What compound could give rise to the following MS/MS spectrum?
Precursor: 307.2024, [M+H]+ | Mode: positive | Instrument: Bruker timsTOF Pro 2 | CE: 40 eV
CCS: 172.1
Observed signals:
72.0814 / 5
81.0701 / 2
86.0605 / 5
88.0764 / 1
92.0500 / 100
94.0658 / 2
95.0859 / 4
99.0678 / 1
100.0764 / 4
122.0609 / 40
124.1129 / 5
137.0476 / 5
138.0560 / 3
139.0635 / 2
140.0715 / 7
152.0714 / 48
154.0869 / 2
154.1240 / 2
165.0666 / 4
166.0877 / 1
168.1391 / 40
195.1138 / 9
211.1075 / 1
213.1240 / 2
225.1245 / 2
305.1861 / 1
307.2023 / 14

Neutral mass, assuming [M+H]+: 307.2024 - 1.0073 = 306.1951 Da.
Within 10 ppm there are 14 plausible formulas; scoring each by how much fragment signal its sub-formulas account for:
C10H26N8OS +0.3 ppm, 50%
C17H26N2O3 +2.6 ppm, 100%
C15H23FN6 -5.6 ppm, 53%
No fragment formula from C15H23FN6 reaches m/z 152.0714, yet C17H26N2O3 explains it as C8H10NO2+.
Fragment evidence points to C17H26N2O3; deviation +2.6 ppm, 6 rings plus double bonds.
Proposed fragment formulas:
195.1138 C10H15N2O2+, loss of C7H12O
168.1391 C10H18NO+, loss of C7H9NO2
152.0714 C8H10NO2+, loss of C9H17NO
122.0609 C7H8NO+, loss of C10H19NO2
92.0500 C6H6N+, loss of C11H21NO3
The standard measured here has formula C17H26N2O3 and structure c1(CN2CCOCC3(CCCC3)C2)nccc(OC)c1OC.
Some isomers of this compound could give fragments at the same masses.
